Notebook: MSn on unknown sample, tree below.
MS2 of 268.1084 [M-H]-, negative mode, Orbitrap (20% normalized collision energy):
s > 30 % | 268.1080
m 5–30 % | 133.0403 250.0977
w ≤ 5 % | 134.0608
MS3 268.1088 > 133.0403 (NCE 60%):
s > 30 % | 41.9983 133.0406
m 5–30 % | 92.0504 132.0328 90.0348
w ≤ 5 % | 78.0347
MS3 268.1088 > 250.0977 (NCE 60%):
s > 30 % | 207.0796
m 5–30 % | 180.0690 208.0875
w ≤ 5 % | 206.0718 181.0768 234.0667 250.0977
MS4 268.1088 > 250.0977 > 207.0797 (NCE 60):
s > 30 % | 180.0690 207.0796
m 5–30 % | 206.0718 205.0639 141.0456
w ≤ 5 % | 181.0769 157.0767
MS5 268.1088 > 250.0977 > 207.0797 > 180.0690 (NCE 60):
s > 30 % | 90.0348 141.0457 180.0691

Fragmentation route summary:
C15H14N3O2- -(C8H9NO)-> C7H5N2O-
C15H14N3O2- -(H2O)-> C15H12N3O- -(C2H3O)-> C13H9N3- -(CHN)-> C12H8N2-
- From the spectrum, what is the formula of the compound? C15H15N3O2
- Identify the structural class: Benzene and substituted derivatives / Anilides
- Structure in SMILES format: CC(=O)Nc1ccc(C(=O)Nc2ccccc2N)cc1
- Common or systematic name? Tacedinaline
